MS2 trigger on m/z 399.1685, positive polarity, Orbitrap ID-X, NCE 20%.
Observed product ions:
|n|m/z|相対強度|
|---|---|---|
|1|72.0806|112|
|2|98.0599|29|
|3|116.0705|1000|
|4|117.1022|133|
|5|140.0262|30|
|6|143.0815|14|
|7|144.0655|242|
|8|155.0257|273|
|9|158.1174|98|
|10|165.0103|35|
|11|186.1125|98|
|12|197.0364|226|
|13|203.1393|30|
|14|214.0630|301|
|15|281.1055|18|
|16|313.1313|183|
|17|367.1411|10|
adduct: [M+H]+
formula: C19H27ClN2O5
smiles: COC(=O)CC(NC(=O)C(NC(=O)OC(C)C)C(C)C)c1ccc(Cl)cc1
name: (S,S)-Valifenalate
